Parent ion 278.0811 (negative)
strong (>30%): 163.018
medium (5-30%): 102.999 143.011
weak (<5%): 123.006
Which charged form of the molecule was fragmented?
[M-H]-
Which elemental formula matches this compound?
C12H13F4NO2
Annotated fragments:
163.018 C7H3F4-; 143.011 C7H2F3-
SMILES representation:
CCC(CO)NC(=O)c1ccc(F)cc1C(F)(F)F
Instrument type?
Bruker timsTOF Pro 2
Which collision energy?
40 eV
CCS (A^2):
163.5
